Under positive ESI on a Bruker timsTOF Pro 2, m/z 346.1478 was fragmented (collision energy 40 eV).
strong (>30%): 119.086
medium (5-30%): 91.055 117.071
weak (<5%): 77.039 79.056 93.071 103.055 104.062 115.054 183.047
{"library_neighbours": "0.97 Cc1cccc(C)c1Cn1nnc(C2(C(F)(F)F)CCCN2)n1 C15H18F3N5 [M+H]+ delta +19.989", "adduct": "[M+H]+", "neutral_mass": "345.1399", "formula": "C19H23NO3S", "precursor_ion": "C19H24NO3S+", "fragments": "119.086 C9H11+, 117.071 C9H9+, 104.062 C8H8+, 103.055 C8H7+, 91.055 C7H7+", "diagnostic_ions": "91.055 = benzyl/tropylium", "smiles": "CCc1ccc(CNC(=O)Cc2cccc(S(=O)(=O)CC)c2)cc1"}
